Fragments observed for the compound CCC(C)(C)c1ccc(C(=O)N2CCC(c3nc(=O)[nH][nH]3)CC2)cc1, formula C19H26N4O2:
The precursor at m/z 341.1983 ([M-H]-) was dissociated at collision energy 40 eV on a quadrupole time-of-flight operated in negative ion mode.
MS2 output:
{"MZ": [341.200, 311.153, 285.197, 283.184, 190.124, 150.068, 138.068], "abundance": [1.00, 0.33, 0.03, 0.03, 0.21, 0.47, 0.27]}
